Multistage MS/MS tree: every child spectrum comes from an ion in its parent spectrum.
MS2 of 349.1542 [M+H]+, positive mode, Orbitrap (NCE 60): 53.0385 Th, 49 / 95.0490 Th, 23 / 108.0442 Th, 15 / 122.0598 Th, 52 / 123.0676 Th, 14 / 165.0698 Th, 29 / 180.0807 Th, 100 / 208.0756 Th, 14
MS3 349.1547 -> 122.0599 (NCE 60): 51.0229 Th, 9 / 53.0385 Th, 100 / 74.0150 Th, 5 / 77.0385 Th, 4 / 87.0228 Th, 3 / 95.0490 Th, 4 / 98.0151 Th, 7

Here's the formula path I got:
C21H21N2O3+ -(C14H13NO2)-> C7H8NO+
{"formula": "C21H20N2O3", "smiles": "CC(=NNC(=O)C(O)(c1ccccc1)c1ccccc1)c1ccc(C)o1"}
